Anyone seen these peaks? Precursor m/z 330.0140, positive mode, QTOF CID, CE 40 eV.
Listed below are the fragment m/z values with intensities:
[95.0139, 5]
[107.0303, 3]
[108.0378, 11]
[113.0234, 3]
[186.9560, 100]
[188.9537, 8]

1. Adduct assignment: [M+H]+
2. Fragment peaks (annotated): 186.9560 C7H5BrF+, 113.0234 C5H5O3+, 108.0378 C7H5F+, 107.0303 C7H4F+
3. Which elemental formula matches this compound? C13H13BrFNO3
4. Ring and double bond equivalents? 7
5. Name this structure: 1-{[(5-bromo-2-fluorophenyl)methyl](methyl)carbamoyl}cyclopropane-1-carboxylic acid
6. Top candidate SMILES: CN(Cc1cc(Br)ccc1F)C(=O)C1(C(=O)O)CC1
